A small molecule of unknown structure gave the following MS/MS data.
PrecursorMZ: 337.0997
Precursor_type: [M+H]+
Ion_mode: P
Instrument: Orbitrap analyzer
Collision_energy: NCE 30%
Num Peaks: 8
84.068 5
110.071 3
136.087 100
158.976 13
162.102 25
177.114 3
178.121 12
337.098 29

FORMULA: C19H16N2O2S
GROUPS: amide; benzene ring; thiophene
NAME: N-[3-(3-toluidinocarbonyl)phenyl]-2-thiophenecarboxamide
SMILES: Cc1cccc(NC(=O)c2cccc(NC(=O)c3cccs3)c2)c1
